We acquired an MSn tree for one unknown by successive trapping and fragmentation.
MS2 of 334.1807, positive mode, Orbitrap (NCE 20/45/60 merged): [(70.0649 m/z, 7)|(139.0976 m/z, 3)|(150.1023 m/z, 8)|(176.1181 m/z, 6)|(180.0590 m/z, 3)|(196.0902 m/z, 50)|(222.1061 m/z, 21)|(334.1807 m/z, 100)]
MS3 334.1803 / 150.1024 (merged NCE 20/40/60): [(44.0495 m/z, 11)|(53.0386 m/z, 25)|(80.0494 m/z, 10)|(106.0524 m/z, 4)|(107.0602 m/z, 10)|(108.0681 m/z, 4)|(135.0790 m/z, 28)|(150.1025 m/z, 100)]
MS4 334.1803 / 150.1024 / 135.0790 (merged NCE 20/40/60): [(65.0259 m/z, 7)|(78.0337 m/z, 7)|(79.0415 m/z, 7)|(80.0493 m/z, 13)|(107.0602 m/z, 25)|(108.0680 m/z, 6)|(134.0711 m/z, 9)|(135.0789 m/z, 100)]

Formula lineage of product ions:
C15H24N7S+, minus C7H12N4S gives C8H12N3+, minus CH3 gives C7H9N3+
Q: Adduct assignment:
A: [M+H]+
Q: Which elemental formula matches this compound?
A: C15H23N7S
Q: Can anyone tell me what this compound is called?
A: 4-ethyl-2-(methylsulfanyl)-6-{4-[2-(2H-1,2,3-triazol-2-yl)ethyl]piperazin-1-yl}pyrimidine
Q: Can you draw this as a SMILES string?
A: CCc1cc(N2CCN(CCn3nccn3)CC2)nc(SC)n1
